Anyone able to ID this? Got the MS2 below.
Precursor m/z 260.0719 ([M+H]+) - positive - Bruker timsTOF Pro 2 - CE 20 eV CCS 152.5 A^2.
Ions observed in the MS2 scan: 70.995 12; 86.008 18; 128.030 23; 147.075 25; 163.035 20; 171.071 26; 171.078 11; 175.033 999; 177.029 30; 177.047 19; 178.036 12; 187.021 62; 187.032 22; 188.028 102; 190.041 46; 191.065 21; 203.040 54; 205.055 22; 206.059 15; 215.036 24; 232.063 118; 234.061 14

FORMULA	C10H9N7S
GROUPS	pyridine; thiazole
SMILES	c1ccc(-c2nc(CNc3nnn[nH]3)cs2)nc1
